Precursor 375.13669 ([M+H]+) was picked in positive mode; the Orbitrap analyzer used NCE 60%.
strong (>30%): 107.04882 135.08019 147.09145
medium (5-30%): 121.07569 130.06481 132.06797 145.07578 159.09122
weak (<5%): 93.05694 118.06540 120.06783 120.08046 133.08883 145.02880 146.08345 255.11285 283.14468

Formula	C19H22N2O4S
Diagnostic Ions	107.04882 = hydroxybenzyl
Smiles	CCOc1ccc(CC(=O)Nc2ccc(N3CCCS3(=O)=O)cc2)cc1
